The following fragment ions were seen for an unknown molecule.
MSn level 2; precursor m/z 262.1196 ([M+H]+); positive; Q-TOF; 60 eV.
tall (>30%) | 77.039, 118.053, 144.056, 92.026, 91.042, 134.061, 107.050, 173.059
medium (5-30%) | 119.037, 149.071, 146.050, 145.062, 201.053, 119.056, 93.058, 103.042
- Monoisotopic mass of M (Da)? 261.1113
- Precursor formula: C13H16N3O3+
- Name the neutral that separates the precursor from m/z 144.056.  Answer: C5H10O3
- Deduce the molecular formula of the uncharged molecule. C13H15N3O3
- Rings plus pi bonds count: 8
- Translate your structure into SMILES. CCOC(=O)c1ncn(-c2ccc(OC)cc2)c1N
- So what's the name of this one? ethyl 5-amino-1-(4-methoxyphenyl)-1H-imidazole-4-carboxylate
